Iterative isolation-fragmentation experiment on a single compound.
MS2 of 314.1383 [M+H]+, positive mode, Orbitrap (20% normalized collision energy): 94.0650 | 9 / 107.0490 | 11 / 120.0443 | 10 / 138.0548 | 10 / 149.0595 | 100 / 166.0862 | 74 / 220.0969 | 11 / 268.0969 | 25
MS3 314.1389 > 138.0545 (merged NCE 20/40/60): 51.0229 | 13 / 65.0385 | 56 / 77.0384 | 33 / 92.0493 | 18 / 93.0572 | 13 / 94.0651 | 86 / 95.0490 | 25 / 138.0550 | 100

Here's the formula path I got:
C18H20NO4+ -(C11H12O2)-> C7H8NO2+
Formula	C18H19NO4
Name	ethyl 3-(3-phenoxypropanoylamino)benzoate
Smiles	c1cc(NC(=O)CCOc2ccccc2)cc(C(=O)OCC)c1
